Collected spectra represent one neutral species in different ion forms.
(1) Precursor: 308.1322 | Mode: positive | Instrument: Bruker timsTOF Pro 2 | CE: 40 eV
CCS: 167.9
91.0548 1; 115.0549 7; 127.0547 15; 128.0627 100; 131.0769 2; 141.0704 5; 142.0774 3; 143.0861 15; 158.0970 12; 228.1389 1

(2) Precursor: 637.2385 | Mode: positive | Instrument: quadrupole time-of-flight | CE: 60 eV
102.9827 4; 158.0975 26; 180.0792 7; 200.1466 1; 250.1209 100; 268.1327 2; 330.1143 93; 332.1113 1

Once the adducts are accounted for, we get 307.1249 from 308.1322 as [M+H]+, 307.1246 from 637.2385 as [2M+Na]+.
1. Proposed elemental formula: C16H21NO3S
2. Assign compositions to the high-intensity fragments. from the [M+H]+ precursor, 158.0970 C11H12N+; 143.0861 C11H11+; 128.0627 C10H8+; 127.0547 C10H7+; 115.0549 C9H7+
3. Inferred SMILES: CC(C)(C(=O)N1Cc2ccccc2C2(CC2)C1)S(C)(=O)=O
